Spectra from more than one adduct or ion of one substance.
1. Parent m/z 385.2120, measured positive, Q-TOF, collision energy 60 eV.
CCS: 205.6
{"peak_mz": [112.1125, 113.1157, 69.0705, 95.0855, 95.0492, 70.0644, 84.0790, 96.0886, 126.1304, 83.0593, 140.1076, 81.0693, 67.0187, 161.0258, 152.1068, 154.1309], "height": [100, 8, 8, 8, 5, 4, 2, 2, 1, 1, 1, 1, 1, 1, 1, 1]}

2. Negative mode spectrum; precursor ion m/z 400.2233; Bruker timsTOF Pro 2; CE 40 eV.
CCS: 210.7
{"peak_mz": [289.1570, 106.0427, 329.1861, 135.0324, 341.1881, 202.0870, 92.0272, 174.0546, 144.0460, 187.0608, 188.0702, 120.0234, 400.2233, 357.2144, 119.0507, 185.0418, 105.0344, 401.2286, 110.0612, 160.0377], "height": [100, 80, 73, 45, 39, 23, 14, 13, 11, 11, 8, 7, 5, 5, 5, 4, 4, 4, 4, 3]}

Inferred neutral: 401.2313 from 385.2120 as [M+H-NH3]+, 401.2306 from 400.2233 as [M-H]-
FORMULA	C22H31N3O4
FRAGMENTS	from the [M-H]- precursor, 341.1881 C20H25N2O3-; 329.1861 C19H25N2O3-; 289.1570 C16H21N2O3-; 202.0870 C12H12NO2-; 135.0324 C7H5NO2-
SMILES	O=C(NC1(CC(N)=O)CCC1)c1ccc(OCC(=O)N2C(C)CCCC2C)cc1
